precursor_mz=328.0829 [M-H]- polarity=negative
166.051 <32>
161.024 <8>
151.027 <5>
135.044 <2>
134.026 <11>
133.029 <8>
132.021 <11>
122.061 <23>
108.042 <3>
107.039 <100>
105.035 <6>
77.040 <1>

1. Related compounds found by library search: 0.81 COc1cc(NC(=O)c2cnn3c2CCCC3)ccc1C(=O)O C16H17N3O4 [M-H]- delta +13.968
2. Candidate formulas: C17H15NO6 (+0.7 ppm), C10H13ClFN9O (-4.2 ppm), C16H16N3O3P (-8.4 ppm), C17H16ClN3O2 (-8.9 ppm), C14H19NO6S (-9.5 ppm); 66 CHNOPSFCl formulas within 10 ppm
3. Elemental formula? C17H15NO6
4. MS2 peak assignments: 166.051 C8H8NO3-; 161.024 C9H5O3-; 134.026 C7H4NO2-; 133.029 C8H5O2-; 132.021 C8H4O2-; 122.061 C7H8NO-; 107.039 C6H5NO-; 105.035 C7H5O-
5. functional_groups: carboxylic acid; amide; methoxy; benzene ring
6. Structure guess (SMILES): COc1ccc(NC(=O)Cc2ccc3c(c2)OCO3)c(C(=O)O)c1
7. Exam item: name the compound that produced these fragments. 2-[2-(1,3-dioxaindan-5-yl)acetamido]-5-methoxybenzoic acid
8. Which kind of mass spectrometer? Bruker timsTOF Pro 2
9. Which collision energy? 40 eV
10. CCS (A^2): 181.9
